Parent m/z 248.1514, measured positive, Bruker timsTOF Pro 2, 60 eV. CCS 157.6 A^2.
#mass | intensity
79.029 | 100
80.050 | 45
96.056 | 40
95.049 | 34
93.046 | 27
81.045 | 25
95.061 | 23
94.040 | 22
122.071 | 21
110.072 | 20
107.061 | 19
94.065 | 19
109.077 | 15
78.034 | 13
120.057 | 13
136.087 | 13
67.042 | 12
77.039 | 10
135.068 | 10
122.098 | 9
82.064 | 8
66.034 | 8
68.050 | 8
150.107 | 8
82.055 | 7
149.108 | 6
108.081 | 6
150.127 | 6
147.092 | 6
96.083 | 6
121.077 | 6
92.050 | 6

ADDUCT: [M+H]+
CANDIDATE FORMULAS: C9H18FN5O2 (-1.3 ppm), C12H17N5O (+3.3 ppm), C7H17F4N5 (+8.6 ppm); 7 CHNOPSFCl formulas within 10 ppm
FORMULA: C12H17N5O
FRAGMENTS: 96.083 C6H10N+; 82.064 C5H8N+; 68.050 C4H6N+; 67.042 C4H5N+
GROUPS: long alkyl chain
SMILES: O=c1[nH]nc2ccc(N3CCCCCCC3)nn12
